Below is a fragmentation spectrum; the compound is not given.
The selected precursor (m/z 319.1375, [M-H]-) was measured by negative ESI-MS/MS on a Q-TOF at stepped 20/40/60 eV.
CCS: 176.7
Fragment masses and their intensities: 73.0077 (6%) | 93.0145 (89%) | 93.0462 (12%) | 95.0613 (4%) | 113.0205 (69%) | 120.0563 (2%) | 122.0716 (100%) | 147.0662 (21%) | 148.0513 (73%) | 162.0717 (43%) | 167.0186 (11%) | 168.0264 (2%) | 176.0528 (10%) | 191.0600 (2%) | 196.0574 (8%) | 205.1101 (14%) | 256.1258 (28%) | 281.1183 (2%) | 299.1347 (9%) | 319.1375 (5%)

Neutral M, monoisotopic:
320.1449
Which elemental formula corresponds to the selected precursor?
C16H17F2N4O-
Annotated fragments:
162.0717 C10H9FN-; 148.0513 C7H6N3O-; 122.0716 C6H8N3-; 113.0205 C6H3F2-; 93.0145 C6H2F-
Q: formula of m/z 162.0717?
C10H9FN-
Single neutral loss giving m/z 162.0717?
C6H8FN3O
Q: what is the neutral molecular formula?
C16H18F2N4O
Q: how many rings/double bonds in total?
9
Annotated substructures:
urea; benzene ring; pyrimidine; aryl fluoride
Structure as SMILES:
c1cc(CNC(=O)NC(CC)c2cc(F)ccc2F)nc(C)n1
